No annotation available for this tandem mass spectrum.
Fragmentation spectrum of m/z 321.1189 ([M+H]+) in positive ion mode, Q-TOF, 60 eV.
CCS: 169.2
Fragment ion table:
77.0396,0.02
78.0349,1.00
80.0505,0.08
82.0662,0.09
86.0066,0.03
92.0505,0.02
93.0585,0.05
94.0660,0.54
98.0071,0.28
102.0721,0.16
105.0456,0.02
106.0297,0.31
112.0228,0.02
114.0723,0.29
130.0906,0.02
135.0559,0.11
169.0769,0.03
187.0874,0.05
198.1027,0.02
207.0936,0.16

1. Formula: C15H17FN4OS
2. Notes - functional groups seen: amide; tertiary amine; pyridine; pyrrolidine; thiazole
3. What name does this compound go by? N-{[(2S,4S)-4-fluoro-1-[(1,3-thiazol-2-yl)methyl]pyrrolidin-2-yl]methyl}pyridine-2-carboxamide
4. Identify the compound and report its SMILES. O=C(NCC1CC(F)CN1Cc1nccs1)c1ccccn1
